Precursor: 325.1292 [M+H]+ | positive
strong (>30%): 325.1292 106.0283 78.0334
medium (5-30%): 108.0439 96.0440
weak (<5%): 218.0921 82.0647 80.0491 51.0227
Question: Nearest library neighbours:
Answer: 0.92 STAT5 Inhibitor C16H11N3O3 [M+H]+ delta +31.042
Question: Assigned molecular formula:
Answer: C17H16N4O3
Question: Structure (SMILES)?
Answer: O=C(c1cccnc1)N1CCC(c2nnc(-c3ccco3)o2)CC1
Question: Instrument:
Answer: Orbitrap ID-X
Question: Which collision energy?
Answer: stepped or merged NCE 15/20/45/60
